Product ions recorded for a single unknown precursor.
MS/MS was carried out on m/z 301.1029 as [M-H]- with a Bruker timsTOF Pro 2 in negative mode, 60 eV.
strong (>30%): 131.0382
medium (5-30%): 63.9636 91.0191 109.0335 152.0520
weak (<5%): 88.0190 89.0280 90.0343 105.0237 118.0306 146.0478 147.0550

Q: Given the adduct [M-H]-, what is the neutral mass? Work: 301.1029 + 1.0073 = 302.1102 Da.
50 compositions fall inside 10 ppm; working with C13H19FN2O3S (+0.4 ppm; RDBE 5).
Here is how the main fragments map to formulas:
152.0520 C8H7FNO-, loss of C5H11NO2S
131.0382 C8H5NO-, loss of C5H13FNO2S
90.0343 C6H4N-, loss of C7H14FNO3S
63.9636 O2S-, loss of C13H18FN2O
Which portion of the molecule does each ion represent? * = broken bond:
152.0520 *c1ccc(F)c(NC(C)=O)c1
131.0382 *c1ccc(*)c(NC(C)=O)c1
The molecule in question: N-{2-fluoro-5-[(2-methylbutan-2-yl)sulfamoyl]phenyl}acetamide (C13H19FN2O3S), SMILES CCC(C)(C)NS(=O)(=O)c1ccc(F)c(NC(C)=O)c1.
